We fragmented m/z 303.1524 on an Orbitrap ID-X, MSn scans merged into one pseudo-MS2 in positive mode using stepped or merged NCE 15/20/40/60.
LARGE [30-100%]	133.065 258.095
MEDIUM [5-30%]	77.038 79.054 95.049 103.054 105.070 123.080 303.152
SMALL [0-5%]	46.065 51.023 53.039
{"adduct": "[M+H]+", "candidate_formulas": "C17H22N2OS (-0.5 ppm), C11H21F3N2O4 (-0.7 ppm), C7H20F2N8OS (+0.8 ppm), C11H25Cl2FN4 (+3.6 ppm), C14H23FN2O2S (-4.3 ppm); 15 CHNOPSFCl formulas within 5 ppm", "formula": "C17H22N2OS", "precursor_ion": "C17H23N2OS+", "diagnostic_ions": "77.038 = phenyl", "smiles": "Cc1ccc(C(=O)NCC(c2ccsc2)N(C)C)cc1C"}
